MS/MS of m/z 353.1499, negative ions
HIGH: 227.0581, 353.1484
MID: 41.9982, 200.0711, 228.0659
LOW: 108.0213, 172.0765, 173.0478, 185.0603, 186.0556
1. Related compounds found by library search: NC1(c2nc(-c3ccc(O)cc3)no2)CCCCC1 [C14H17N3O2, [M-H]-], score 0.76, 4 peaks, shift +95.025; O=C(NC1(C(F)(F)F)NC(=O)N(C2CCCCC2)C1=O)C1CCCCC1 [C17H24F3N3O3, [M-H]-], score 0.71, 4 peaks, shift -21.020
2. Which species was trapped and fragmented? [M-H]-
3. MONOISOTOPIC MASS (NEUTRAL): 354.1580
4. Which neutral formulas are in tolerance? C14H31N2O2PS2 (+2.0 ppm), C20H22N2O4 (-2.2 ppm), C11H24FN6O4P (-2.5 ppm), C14H28Cl2N4O2 (-5.0 ppm); 33 CHNOPSFCl formulas within 5 ppm
5. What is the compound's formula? C20H22N2O4
6. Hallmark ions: 41.9982 = cyanate
7. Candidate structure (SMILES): NC(=O)c1cccc(-c2cc(OC(=O)NC3CCCCC3)ccc2O)c1
8. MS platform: Orbitrap ID-X
9. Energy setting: merged NCE 20/30/45/60
